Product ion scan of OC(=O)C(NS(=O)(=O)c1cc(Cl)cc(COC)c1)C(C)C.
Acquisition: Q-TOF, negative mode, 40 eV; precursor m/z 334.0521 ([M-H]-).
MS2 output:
+++ above 30% of base peak: m/z 218.988 [C8H8ClO3S-] 234.000 [C8H9ClNO3S-]
++ 5-30%: m/z 155.027 [C8H8ClO-] 170.038 171.022
